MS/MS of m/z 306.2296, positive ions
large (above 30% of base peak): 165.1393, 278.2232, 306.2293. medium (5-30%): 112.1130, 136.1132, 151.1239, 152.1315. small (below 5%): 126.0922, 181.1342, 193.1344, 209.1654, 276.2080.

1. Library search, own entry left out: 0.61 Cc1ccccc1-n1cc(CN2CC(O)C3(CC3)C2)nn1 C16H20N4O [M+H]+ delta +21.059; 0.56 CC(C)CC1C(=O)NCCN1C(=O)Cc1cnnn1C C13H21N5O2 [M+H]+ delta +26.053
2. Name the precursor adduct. [M+H]+
3. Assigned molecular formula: C16H27N5O
4. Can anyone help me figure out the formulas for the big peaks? 126.0922 C7H12NO+, 112.1130 C7H14N+
5. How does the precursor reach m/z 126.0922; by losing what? C9H16N4
6. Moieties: amide; tertiary amine; piperidine
7. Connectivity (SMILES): CC1CCN(Cc2cn(CC(=O)NCC3CCC3)nn2)CC1
8. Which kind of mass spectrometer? Bruker timsTOF Pro 2
9. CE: 20 eV
10. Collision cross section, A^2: 186.2
